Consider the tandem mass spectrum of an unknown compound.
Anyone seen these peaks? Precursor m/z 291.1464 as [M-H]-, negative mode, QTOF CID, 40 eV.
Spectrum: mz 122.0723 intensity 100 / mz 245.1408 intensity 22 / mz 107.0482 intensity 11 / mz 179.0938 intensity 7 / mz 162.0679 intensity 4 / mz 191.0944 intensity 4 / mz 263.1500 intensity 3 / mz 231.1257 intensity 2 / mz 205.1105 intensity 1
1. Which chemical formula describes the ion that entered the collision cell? C14H19N4O3-
2. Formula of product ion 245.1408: C13H17N4O-
3. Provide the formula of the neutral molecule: C14H20N4O3
4. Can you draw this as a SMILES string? C(C(=O)Nc1cnc(CC)nc1)N1CCCCC(O)C1=O
5. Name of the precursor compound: N-(2-ethylpyrimidin-5-yl)-2-(3-hydroxy-2-oxoazepan-1-yl)acetamide
